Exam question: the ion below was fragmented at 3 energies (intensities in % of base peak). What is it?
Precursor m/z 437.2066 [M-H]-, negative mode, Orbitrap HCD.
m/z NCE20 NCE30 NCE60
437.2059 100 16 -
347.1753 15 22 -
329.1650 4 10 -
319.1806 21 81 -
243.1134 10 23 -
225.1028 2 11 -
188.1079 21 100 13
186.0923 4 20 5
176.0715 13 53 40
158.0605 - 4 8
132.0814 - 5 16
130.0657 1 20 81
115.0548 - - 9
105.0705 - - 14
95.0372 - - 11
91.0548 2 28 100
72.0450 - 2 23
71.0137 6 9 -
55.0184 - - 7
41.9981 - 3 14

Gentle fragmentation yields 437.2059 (C25H29N2O5-) as the main ion, while stronger fragmentation makes 91.0548 (C7H7-) the main ion.
1. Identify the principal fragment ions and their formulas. 347.1753 C22H23N2O2-, 319.1806 C21H23N2O-, 243.1134 C14H15N2O2-, 225.1028 C14H13N2O-, 188.1079 C12H14NO-, 186.0923 C12H12NO-, 176.0715 C10H10NO2-, 132.0814 C9H10N-
2. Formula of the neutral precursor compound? C25H30N2O5
3. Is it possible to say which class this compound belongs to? Carboxylic acids and derivatives / Amino acids, peptides, and analogues
4. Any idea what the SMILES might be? CCOC(=O)C(CCc1ccccc1)NC(C)C(=O)N1Cc2ccccc2CC1C(=O)O
5. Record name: quinapril
